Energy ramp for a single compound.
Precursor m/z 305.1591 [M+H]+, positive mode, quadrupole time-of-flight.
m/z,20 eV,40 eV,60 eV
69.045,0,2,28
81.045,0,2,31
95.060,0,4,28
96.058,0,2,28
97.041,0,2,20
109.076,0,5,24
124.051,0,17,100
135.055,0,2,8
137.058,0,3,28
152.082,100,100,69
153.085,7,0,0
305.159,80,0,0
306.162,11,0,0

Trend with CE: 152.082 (C7H10N3O+) dominant early, 124.051 (C5H6N3O+) dominant late.
formula: C13H19F3N4O
smiles: CCc1nn(C)cc1NC(=O)NC(C)(C1CC1)C(F)(F)F
name: 3-(2-cyclopropyl-1,1,1-trifluoropropan-2-yl)-1-(3-ethyl-1-methyl-1H-pyrazol-4-yl)urea
